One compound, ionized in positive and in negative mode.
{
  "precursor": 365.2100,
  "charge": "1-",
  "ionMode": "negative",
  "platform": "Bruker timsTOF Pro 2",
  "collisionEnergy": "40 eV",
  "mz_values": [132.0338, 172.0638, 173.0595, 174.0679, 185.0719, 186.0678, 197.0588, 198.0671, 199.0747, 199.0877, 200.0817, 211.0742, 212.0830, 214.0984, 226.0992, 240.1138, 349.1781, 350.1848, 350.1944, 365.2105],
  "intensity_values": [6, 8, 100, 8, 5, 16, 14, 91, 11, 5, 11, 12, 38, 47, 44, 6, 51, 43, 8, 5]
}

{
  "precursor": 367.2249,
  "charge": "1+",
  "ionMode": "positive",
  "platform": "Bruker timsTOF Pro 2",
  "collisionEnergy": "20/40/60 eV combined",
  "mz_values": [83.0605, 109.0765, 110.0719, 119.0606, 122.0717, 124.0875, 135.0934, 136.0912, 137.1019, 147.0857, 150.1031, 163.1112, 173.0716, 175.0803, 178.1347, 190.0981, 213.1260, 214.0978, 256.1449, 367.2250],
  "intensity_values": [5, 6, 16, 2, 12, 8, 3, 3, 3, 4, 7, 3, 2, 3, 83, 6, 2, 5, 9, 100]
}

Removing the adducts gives 366.2173 from 365.2100 as [M-H]-; 366.2176 from 367.2249 as [M+H]+.
- Molecular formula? C20H26N6O
- Fragment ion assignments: from the [M-H]- precursor, 350.1848 C19H22N6O-; 349.1781 C19H21N6O-; 226.0992 C13H12N3O-; 214.0984 C12H12N3O-; 198.0671 C11H8N3O-
- What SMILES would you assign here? COc1ccc2nc(C)nc(NC3CCCN(c4cc(C)nn4C)C3)c2c1
- Known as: N-[1-(1,3-dimethyl-1H-pyrazol-5-yl)piperidin-3-yl]-6-methoxy-2-methylquinazolin-4-amine
